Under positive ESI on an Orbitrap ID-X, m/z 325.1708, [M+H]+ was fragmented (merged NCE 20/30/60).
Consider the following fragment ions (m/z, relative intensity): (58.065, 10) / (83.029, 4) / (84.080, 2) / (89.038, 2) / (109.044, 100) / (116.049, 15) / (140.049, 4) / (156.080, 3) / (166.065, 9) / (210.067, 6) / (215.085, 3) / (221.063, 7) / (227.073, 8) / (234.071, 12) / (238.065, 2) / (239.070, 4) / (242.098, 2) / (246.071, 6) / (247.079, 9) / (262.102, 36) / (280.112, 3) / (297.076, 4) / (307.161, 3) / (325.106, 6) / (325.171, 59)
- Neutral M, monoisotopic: 324.1638
- Formula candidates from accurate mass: C13H29N2O3PS (-0.4 ppm), C20H21FN2O (-0.8 ppm), C15H21F5N2 (+3.2 ppm); 17 CHNOPSFCl formulas within 5 ppm
- So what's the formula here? C20H21FN2O
- List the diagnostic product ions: 109.044 = fluorobenzyl; 58.065 = dimethyliminium
- Class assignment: Benzene and substituted derivatives / Phenylbutylamines
- Assigned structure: CN(C)CCCC1(c2ccc(F)cc2)OCc2cc(C#N)ccc21
- Proper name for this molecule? Escitalopram
